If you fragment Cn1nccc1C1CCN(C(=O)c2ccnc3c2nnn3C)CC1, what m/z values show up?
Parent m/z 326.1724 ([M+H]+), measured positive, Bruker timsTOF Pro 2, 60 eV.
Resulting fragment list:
30-100%: 78.034 [C5H4N+] | 5-30%: 80.050 [C5H6N+] / 105.045 [C6H5N2+] / 109.076 [C6H9N2+] / 161.046 [C7H5N4O+] | 0-5%: 93.058 [C6H7N+] / 95.061 [C5H7N2+] / 123.092 [C7H11N2+] / 133.039 / 133.051 [C6H5N4+] / 148.075 / 149.081
